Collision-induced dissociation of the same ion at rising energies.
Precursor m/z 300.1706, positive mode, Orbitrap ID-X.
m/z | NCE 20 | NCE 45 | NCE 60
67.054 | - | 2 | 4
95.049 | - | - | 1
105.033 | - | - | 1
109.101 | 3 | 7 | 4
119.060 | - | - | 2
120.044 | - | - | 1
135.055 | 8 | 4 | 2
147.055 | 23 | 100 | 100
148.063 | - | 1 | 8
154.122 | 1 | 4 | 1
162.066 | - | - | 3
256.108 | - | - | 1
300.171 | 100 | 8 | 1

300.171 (C17H22N3O2+) rules the low-energy spectrum, and 147.055 (C8H7N2O+) rules the high-energy one.
ADDUCT	[M+H]+
FRAGMENTS	147.055 C8H7N2O+
FORMULA	C17H21N3O2
SMILES	CC1(C(=O)NCc2ccc3oc(N)nc3c2)CC2CCC1C2
